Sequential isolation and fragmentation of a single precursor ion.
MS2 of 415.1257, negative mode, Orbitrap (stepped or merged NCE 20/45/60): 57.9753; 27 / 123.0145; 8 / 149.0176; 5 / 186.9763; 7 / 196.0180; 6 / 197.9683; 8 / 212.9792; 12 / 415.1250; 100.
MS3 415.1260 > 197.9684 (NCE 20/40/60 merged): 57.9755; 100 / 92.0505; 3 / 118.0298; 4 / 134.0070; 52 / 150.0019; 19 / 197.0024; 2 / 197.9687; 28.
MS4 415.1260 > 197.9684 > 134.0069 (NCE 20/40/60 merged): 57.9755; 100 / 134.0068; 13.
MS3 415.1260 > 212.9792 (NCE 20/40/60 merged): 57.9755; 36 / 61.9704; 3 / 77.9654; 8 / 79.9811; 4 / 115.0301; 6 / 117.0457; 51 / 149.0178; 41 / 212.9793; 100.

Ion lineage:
C20H23N4O2S2- -(C13H19N3)-> C7H4NO2S2- -(O2S)-> C7H4NS-
C20H23N4O2S2- -(C13H18N2)-> C7H5N2O2S2-
ADDUCT	[M-H]-
FORMULA	C20H24N4O2S2
SMILES	NS(=O)(=O)c1ccc(NC(=S)N2CCN(CC=Cc3ccccc3)CC2)cc1
